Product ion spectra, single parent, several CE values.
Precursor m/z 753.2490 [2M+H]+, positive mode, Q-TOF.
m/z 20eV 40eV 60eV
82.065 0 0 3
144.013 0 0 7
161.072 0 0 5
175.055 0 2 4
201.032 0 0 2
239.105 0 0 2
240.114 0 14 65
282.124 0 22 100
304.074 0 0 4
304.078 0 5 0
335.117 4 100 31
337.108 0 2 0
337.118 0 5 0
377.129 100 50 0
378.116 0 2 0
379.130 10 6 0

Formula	C17H20N4O4S
Smiles	CNS(=O)(=O)c1cc(C(=O)Nc2ccc3c(c2)CCN3C(C)=O)n(C)c1
Name	N-(1-acetyl-2,3-dihydro-1H-indol-5-yl)-1-methyl-4-(methylsulfamoyl)-1H-pyrrole-2-carboxamide
